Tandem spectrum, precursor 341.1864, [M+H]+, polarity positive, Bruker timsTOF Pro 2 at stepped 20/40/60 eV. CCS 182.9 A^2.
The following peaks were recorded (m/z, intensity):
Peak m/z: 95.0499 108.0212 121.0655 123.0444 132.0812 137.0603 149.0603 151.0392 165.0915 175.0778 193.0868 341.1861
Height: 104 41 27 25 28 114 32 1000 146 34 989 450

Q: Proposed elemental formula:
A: C20H24N2O3
Q: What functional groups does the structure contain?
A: amide; methoxy; benzene ring; pyridine
Q: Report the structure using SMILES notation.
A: c1cccc(C2(CNC(=O)c3ccc(OC)cc3OCCC)CC2)n1
Q: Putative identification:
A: 4-methoxy-2-propoxy-N-{[1-(pyridin-2-yl)cyclopropyl]methyl}benzamide
